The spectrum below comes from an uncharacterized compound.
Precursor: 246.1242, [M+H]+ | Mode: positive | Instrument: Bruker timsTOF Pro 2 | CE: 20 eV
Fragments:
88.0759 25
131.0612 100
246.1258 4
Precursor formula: C13H16N3O2+. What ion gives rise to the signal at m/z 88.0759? C4H10NO+. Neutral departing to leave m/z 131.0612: C5H9NO2. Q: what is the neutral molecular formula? C13H15N3O2. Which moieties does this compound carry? amide, aniline nitrogen, nitrile, benzene ring, morpholine. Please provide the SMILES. N#Cc1cccc(NCC(=O)N2CCOCC2)c1. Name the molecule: 3-{[2-(morpholin-4-yl)-2-oxoethyl]amino}benzonitrile.
